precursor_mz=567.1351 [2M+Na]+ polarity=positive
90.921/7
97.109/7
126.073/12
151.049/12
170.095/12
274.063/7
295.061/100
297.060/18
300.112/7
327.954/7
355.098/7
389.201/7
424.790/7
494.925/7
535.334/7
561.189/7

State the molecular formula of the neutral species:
C12H14ClFN2O2
Report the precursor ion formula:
C24H28Cl2F2N4NaO4+
Annotated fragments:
151.049 C5H8N2NaO2+
Which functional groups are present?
amide, primary amine, benzene ring, pyrrolidine, aryl fluoride, aryl chloride
Compound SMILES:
O=C(COc1ccc(F)c(Cl)c1)N1CCC(N)C1
Which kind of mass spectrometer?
Bruker timsTOF Pro 2
CE:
60 eV
Collision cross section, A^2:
225.0
